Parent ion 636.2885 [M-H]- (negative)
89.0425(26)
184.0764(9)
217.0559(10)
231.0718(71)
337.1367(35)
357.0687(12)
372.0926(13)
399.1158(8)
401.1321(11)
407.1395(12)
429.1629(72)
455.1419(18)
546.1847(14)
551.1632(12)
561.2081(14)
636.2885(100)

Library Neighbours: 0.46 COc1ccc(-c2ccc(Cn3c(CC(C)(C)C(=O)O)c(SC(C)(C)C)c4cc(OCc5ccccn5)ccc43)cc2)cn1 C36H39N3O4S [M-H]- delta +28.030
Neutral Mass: 637.2974
Formula: C38H43N3O4S
Class: Organoheterocyclic compounds > Pyridines and derivatives > Phenylpyridines
Smiles: CCOc1ccc(-c2ccc(Cn3c(CC(C)(C)C(=O)O)c(SC(C)(C)C)c4cc(OCc5ccc(C)cn5)ccc43)cc2)cn1
Name: Fiboflapon
Instrument: Orbitrap ID-X, MSn scans merged into one pseudo-MS2
Collision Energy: NCE 20/30/40/60 merged
